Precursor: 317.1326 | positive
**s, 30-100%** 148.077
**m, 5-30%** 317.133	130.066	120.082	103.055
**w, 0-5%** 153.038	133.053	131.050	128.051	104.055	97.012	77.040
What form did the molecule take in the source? [M+H]+
Exact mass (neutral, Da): 316.1245
Molecular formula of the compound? C17H20N2O2S
Which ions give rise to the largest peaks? 148.077 C9H10NO+, 130.066 C9H8N+, 120.082 C8H10N+
Structure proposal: O=C(CCCc1cccs1)NC1CCCc2[nH]c(=O)ccc21
Instrument: Bruker timsTOF Pro 2
Energy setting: stepped 20/40/60 eV
CCS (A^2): 175.9
